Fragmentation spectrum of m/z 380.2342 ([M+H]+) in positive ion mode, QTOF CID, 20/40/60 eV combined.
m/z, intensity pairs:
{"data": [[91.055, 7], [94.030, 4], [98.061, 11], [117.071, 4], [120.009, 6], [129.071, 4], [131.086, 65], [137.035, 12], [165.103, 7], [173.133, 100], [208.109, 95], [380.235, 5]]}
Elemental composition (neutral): C23H29N3O2. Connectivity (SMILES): C1CCN(C(=O)c2cc(C(=O)NC3CCCc4ccc(C(C)C)cc43)c[nH]2)C1.
